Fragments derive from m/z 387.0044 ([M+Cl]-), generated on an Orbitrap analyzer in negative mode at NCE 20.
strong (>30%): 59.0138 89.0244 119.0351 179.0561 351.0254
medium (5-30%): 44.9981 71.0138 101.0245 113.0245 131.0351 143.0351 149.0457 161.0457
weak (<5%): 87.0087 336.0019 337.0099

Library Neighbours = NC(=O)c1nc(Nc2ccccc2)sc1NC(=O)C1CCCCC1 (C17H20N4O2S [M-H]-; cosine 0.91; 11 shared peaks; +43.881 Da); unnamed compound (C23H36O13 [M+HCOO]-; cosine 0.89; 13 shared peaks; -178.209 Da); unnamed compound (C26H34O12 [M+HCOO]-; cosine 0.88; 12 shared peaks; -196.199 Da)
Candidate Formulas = C16H13ClO7 (+0.1 ppm), C17H12Cl2F2N2 (+1.2 ppm), C11H14Cl2N4O5 (+2.5 ppm), C10H13F4O7P (+4.3 ppm), C10H22ClO5PS2 (+4.3 ppm); 75 CHNOPSFCl formulas within 5 ppm
Formula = C16H13ClO7
Class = Phenylpropanoids and polyketides > Isocoumarins and derivatives
Smiles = COC1=C(Cl)C(C)(O)c2c(oc(=O)c3c(O)cc(OC)cc23)C1=O
Name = (1R)-2-chloro-1,7-dihydroxy-3,9-dimethoxy-1-methylbenzo[c]chromene-4,6-dione
Reported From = Rhizopycnis vagum
